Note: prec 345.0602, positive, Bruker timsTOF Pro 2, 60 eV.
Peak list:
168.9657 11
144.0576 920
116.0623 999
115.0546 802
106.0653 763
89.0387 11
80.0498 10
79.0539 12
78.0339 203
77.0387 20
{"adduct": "[M+H]+", "formula": "C17H17BrN2O", "smiles": "c1cc(Br)ccc1C1CC1C(=O)NC(C)c1ccccn1", "name": "2-(4-bromophenyl)-N-[1-(pyridin-2-yl)ethyl]cyclopropane-1-carboxamide"}
